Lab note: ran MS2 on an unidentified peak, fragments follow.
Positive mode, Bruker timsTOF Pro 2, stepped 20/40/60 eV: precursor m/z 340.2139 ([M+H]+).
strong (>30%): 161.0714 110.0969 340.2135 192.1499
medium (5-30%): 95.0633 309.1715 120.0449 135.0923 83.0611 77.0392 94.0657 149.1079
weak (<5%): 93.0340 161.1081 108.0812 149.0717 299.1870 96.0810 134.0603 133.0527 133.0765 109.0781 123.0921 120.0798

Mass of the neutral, [M+H]+ basis: 340.2139 - 1.0073 = 339.2066 Da
10 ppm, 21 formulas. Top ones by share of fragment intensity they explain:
C16H26FN5O2 -1.3 ppm, 89%
C19H25N5O +2.1 ppm, 94%
C17H30N3O2P -2.8 ppm, 89%
C16H29N5OS -7.8 ppm, 88%
Fragment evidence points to C19H25N5O; deviation +2.1 ppm, 10 rings plus double bonds.
Working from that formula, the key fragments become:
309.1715 C18H21N4O+, loss of methylamine (CH5N)
192.1499 C11H18N3+, loss of C8H8N2O
161.0714 C9H9N2O+, loss of C10H17N3
120.0449 C7H6NO+, loss of C12H20N4
110.0969 C7H12N+, loss of C12H14N4O
Assigned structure CN(CC1CCCN(C)C1c1cncn1C)c1nc2ccccc2o1; molecular formula C19H25N5O.
